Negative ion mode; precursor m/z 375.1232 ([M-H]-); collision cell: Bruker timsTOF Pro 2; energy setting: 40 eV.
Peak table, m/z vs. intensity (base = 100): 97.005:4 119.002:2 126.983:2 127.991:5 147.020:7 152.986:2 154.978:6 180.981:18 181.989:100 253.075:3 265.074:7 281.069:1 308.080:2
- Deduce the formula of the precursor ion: C18H20ClN4O3-
- Which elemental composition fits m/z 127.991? C5H3ClNO-
- Give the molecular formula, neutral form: C18H21ClN4O3
- Propose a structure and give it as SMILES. O=C(NCc1nc(C2CC2)no1)c1cnc(OC2CCCCC2)c(Cl)c1
- Annotated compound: 5-chloro-6-(cyclohexyloxy)-N-[(3-cyclopropyl-1,2,4-oxadiazol-5-yl)methyl]pyridine-3-carboxamide
